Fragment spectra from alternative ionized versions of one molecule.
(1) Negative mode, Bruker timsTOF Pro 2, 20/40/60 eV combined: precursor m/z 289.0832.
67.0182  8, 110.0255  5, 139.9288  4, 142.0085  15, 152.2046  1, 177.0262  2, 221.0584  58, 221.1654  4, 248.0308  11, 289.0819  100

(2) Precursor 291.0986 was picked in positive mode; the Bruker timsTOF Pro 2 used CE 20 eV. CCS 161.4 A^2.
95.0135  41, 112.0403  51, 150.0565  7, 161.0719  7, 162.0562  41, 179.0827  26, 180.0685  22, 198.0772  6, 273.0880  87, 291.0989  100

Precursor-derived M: 290.0905 from 289.0832 as [M-H]-, 290.0913 from 291.0986 as [M+H]+.
{"formula": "C14H14N2O5", "fragments": "from the [M+H]+ precursor, 273.0880 C14H13N2O4+; 179.0827 C9H11N2O2+; 162.0562 C9H8NO2+; 112.0403 C5H6NO2+; 95.0135 C5H3O2+", "smiles": "O=C(NC1COCC1NC(=O)c1ccco1)c1ccco1"}
